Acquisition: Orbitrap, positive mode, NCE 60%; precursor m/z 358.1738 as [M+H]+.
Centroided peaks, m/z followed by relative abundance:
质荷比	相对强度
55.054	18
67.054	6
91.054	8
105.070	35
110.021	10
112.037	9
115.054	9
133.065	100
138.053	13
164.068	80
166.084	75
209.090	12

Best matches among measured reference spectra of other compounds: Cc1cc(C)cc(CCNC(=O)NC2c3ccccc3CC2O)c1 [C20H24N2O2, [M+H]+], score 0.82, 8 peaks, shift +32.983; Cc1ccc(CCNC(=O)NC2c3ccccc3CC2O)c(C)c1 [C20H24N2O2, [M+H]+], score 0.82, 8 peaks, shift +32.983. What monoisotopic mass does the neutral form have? 357.1664. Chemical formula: C17H22F3N3O2. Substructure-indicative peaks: 91.054 = benzyl/tropylium. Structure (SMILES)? O=C(NCC1CCN(CC(F)(F)F)C1)NC1c2ccccc2CC1O.
